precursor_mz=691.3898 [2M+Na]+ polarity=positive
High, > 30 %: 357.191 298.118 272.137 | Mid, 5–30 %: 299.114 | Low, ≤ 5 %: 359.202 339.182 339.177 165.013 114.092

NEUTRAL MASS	334.2005
FORMULA	C17H26N4O3
FRAGMENTS	357.191 C17H26N4NaO3+, 272.137 C13H19N3NaO2+
SMILES	CCCNC(=O)NC(C)(C)C(=O)NCCNC(=O)c1ccccc1
INSTRUMENT	Bruker timsTOF Pro 2
COLLISION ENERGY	60 eV
CCS	260.4
